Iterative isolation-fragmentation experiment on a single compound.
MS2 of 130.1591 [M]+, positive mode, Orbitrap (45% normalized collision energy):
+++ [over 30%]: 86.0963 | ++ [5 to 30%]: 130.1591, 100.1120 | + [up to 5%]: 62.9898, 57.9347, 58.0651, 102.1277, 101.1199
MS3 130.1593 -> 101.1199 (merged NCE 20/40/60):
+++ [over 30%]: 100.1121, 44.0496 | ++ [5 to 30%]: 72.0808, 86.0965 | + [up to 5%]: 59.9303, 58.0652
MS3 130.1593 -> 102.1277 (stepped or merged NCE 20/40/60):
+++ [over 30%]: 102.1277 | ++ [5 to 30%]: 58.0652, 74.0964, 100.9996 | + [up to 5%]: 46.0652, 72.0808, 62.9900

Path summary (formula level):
C8H20N+ -(C2H5)-> C6H15N+
C8H20N+ -(C2H4)-> C6H16N+
- What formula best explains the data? C8H20N+
- What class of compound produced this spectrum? Organic nitrogen compounds > Organonitrogen compounds > Quaternary ammonium salts
- NP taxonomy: Fatty acids; Fatty acyls
- Library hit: Tetraethylammonium
- 2D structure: CC[N+](CC)(CC)CC
